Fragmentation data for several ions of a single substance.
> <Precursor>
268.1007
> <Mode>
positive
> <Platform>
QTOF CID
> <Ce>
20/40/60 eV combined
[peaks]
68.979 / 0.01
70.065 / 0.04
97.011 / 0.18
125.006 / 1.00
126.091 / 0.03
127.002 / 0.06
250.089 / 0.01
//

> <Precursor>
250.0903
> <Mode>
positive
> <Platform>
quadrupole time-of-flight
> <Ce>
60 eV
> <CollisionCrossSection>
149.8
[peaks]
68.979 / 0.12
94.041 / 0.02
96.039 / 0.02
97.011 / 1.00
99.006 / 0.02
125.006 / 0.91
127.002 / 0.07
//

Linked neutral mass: 267.0934 from 268.1007 as [M+H]+, 267.0936 from 250.0903 as [M+H-H2O]+
Q: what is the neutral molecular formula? C13H17NO3S
Fragment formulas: from the [M+H]+ precursor, 125.006 C6H5OS+, 97.011 C5H5S+, 70.065 C4H8N+
Candidate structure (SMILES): Cc1cscc1C(=O)N(CC(C)C(=O)O)C1CC1
